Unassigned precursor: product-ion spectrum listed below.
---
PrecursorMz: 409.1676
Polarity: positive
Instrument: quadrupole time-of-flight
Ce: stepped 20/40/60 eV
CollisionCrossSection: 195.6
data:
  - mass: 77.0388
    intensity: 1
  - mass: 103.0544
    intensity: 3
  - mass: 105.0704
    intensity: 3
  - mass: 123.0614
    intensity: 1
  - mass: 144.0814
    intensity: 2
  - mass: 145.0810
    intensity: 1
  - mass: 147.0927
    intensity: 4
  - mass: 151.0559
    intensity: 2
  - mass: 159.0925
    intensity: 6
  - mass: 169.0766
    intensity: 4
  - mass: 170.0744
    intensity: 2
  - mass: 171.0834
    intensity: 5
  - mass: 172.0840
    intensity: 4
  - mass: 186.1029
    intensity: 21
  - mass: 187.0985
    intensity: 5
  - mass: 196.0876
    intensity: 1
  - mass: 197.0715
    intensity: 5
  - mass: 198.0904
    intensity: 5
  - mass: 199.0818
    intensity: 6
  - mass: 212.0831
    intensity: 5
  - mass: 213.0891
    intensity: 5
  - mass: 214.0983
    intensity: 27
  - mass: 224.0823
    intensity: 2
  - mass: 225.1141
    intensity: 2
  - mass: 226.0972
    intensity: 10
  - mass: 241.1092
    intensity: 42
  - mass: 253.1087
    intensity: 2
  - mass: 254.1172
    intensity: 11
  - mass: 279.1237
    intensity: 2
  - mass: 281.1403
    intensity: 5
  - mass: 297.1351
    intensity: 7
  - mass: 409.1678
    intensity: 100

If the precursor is [M+H]+, then M = 409.1676 - 1.0073 = 408.1603 Da.
We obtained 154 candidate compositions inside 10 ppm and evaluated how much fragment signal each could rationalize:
C15H21FN10OS -0.3 ppm, 100%
C22H21FN4O3 +1.4 ppm, 99%
C19H22F2N4O4 -1.4 ppm, 99%
The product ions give C22H21FN4O3 and C15H21FN10OS the same support; formula: C22H21FN4O3 (+1.4 ppm, RDBE 14).
Sub-formulas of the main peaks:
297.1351 C16H17N4O2+, loss of C6H5FO
171.0834 C9H12FO2+, loss of C13H10N4O
Annotated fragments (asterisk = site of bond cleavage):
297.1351 *CC(O)Cn1cnc2c(cnn2-c2cc(C)cc(C)c2)c1=O
171.0834 *CC(O)COc1ccccc1F
Best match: 1-(3,5-dimethylphenyl)-5-[3-(2-fluorophenoxy)-2-hydroxypropyl]-1H,4H,5H-pyrazolo[3,4-d]pyrimidin-4-one (C22H21FN4O3), SMILES Cc1cc(C)cc(-n2ncc3c(=O)n(CC(O)COc4ccccc4F)cnc32)c1
